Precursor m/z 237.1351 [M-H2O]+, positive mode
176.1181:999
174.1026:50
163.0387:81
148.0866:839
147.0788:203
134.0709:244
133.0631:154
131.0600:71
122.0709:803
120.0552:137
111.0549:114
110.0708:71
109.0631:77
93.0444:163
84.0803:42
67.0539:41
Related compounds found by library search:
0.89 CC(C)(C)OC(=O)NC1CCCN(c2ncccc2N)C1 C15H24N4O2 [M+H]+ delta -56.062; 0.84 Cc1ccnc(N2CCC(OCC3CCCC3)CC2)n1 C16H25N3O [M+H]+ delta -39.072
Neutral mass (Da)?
255.1471
Formula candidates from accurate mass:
C8H22ClN5O2 (0.0 ppm), C14H22FNS (+2.0 ppm), C11H23F2NOS (-2.5 ppm), C13H21NO4 (-3.3 ppm); 5 CHNOPSFCl formulas within 5 ppm
Molecular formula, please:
C13H21NO4
Q: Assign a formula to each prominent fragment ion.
163.0387 C9H7O3+, 84.0803 C5H10N+, 67.0539 C5H7+
Give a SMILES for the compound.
CC(C)(C)OC(=O)NC1CC2(C1)CC(C(=O)O)C2
Instrument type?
Orbitrap ID-X
CE:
60% (normalized)
